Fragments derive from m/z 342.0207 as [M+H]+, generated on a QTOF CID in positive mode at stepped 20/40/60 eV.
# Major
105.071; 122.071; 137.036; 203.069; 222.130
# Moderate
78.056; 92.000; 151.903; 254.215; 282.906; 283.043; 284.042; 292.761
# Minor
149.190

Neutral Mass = 341.0125
Formula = C14H12ClNO5S
Smiles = CS(=O)Cc1cc(NC(=O)c2cc(C(=O)O)co2)ccc1Cl
Name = 5-{[4-chloro-3-(methanesulfinylmethyl)phenyl]carbamoyl}furan-3-carboxylic acid
